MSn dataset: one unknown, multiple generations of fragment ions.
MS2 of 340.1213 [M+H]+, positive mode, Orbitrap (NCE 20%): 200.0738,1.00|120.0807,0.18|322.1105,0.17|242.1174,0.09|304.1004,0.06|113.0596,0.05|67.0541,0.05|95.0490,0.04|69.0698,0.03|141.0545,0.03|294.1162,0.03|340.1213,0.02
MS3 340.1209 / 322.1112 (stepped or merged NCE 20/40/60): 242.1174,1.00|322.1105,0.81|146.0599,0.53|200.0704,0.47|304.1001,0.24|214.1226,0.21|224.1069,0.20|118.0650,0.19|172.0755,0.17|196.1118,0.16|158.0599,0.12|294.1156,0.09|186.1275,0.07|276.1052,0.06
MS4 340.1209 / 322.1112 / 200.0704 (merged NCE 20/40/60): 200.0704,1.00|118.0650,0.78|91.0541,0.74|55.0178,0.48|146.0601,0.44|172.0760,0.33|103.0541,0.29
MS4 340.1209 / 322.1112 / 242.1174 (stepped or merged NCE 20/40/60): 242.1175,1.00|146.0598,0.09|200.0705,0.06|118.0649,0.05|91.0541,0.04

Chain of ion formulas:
C16H22NO5S+, minus H2O gives C16H20NO4S+, minus C4H10O2S gives C12H10NO2+
C16H22NO5S+, minus H2O gives C16H20NO4S+, minus CH4O2S gives C15H16NO2+
- Give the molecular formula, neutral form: C16H21NO5S
- Which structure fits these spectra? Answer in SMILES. C1(C(=O)O)(C(=O)Nc2ccc(CCS(C)(=O)=O)cc2)CCCC1
